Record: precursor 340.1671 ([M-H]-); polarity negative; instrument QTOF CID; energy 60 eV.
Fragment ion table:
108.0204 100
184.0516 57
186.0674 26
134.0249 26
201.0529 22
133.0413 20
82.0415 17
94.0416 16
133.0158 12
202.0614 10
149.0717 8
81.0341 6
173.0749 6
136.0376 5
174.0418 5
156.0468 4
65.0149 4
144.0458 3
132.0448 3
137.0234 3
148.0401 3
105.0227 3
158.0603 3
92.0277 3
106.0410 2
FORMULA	C19H23N3O3
SMILES	COc1cccc(Cn2nccc2NC(=O)CC2C=CCC2)c1OC
